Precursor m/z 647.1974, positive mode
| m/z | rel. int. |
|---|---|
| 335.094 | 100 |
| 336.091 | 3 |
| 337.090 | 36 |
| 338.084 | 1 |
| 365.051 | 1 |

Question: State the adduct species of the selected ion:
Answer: [2M+Na]+
Question: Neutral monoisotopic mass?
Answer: 312.1041
Question: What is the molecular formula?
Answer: C15H18ClFN2O2
Question: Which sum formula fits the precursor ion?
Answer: C30H36Cl2F2N4NaO4+
Question: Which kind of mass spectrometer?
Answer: Bruker timsTOF Pro 2
Question: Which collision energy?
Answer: 20/40/60 eV combined
Question: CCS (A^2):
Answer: 241.8
